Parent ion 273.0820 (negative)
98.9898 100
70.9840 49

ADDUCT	[M-H]-
FORMULA	C13H14N4OS
NAME	N-cyclopropyl-4-[(4H-1,2,4-triazol-3-ylsulfanyl)methyl]benzamide
SMILES	O=C(NC1CC1)c1ccc(CSc2nnc[nH]2)cc1
INSTRUMENT	Bruker timsTOF Pro 2
COLLISION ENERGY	60 eV
CCS	166.1
